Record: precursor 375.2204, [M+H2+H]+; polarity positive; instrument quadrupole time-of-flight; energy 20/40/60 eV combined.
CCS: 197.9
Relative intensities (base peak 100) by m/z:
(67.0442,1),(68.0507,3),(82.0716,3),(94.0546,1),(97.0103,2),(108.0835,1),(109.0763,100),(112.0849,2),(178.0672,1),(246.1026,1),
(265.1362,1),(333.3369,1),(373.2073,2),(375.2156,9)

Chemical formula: C20H28N4OS
Putative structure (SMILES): CC(=O)N(Cc1ccsc1)C1CC12CCN(Cc1cn(C)nc1C)CC2
Identity: N-{6-[(1,3-dimethyl-1H-pyrazol-4-yl)methyl]-6-azaspiro[2.5]octan-1-yl}-N-[(thiophen-3-yl)methyl]acetamide
